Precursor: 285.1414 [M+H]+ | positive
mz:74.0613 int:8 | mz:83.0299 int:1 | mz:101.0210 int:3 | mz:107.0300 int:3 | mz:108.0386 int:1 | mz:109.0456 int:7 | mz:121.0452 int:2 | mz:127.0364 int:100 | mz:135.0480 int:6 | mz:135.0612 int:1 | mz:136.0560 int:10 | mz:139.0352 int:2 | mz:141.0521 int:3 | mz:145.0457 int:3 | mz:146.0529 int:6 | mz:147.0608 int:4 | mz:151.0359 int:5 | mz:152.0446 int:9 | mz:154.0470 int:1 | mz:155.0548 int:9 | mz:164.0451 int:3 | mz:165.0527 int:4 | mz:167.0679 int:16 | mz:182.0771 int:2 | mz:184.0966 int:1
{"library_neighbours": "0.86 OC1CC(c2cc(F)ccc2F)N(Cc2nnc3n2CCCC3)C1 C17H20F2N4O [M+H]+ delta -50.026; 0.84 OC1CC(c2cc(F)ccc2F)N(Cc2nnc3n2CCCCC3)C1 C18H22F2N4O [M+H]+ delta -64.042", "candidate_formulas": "C9H16N8O3 (-1.5 ppm), C14H18F2N2O2 (+1.7 ppm), C16H25ClS (-8.5 ppm); 22 CHNOPSFCl formulas within 10 ppm", "formula": "C14H18F2N2O2", "fragments": "167.0679 C10H9F2+, 136.0560 C8H7FN+, 127.0364 C7H5F2+", "smiles": "C1(C)c2cc(F)cc(F)c2CCN1C(=O)C(N)COC", "instrument": "Bruker timsTOF Pro 2", "collision_energy": "60 eV", "ccs": "167.5"}
